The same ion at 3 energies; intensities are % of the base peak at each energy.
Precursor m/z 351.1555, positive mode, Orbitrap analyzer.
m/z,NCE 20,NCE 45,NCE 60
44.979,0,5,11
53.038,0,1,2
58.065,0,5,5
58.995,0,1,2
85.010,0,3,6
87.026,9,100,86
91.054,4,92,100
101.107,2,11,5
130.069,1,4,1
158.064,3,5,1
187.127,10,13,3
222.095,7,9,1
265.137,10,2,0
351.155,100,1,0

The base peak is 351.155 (C18H27N2OS2+) when the collision energy is low and 91.054 (C7H7+) when it is high.
Question: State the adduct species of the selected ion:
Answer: [M+H]+
Question: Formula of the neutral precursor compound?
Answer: C18H26N2OS2
Question: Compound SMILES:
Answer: O=C(CSCc1ccccc1)N1CCCN(C2CCSC2)CC1
Question: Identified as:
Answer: 2-(benzylsulfanyl)-1-[4-(thiolan-3-yl)-1,4-diazepan-1-yl]ethan-1-one
